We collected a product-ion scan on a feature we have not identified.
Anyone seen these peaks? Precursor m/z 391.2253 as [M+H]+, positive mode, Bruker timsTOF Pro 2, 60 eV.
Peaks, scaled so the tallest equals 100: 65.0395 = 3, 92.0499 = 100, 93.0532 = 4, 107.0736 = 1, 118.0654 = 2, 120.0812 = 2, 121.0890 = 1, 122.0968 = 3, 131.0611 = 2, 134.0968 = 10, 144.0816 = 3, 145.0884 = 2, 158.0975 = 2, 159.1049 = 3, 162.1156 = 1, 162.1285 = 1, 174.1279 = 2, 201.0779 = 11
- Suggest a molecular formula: C22H26N6O
- Resolved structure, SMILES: CCC1CN(C)c2ccccc2CN1C(=O)Nc1ccnn1Cc1ccccn1
